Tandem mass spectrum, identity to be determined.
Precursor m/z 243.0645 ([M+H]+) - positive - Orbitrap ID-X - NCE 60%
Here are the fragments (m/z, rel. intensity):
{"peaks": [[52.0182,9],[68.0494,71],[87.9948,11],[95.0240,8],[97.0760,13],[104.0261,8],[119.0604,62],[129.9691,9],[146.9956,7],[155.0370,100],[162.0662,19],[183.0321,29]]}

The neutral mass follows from [M+H]+ as 243.0645 - 1.0073 = 242.0572 Da.
Note: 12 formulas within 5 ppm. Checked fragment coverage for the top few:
C6H14N2O6S -0.1 ppm, 64%
C9H11ClN4O2 +0.7 ppm, 100%
C8H11N4O3P +1.4 ppm, 100%
Tied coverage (C9H11ClN4O2 / C8H11N4O3P). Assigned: C9H11ClN4O2 | +0.7 ppm | RDBE 6
Reading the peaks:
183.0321 C8H8ClN2O+, loss of CH4N2O
162.0662 C8H8N3O+, loss of CH4ClNO
129.9691 C4HClNO2+, loss of C5H11N3
97.0760 C5H9N2+, loss of C4H3ClN2O2
68.0494 C4H6N+, loss of C5H6ClN3O2
Bond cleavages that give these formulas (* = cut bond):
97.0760 *CN1CCCC1=N
68.0494 *CCCC(*)=N
The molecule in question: Tipiracil (C9H11ClN4O2), SMILES N=C1CCCN1Cc1nc(O)nc(O)c1Cl.
